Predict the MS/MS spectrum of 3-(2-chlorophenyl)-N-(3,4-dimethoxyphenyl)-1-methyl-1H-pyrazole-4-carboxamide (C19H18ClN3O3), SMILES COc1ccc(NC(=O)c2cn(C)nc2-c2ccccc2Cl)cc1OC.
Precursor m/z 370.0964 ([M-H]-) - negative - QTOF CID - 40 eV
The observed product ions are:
[
340.050 <100>
297.032 <45>
312.056 <42>
276.078 <22>
339.044 <14>
325.027 <13>
296.025 <9>
261.054 <8>
]
CCS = 194.4
